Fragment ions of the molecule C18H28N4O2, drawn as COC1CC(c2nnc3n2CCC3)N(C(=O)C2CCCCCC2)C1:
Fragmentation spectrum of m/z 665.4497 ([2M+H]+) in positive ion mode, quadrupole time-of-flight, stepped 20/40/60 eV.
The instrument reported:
moderate (5-30%):
209.1404 [C10H17N4O+], 110.0714 [C5H8N3+]
intense (above 30% of base peak):
333.2298 [C18H29N4O2+]
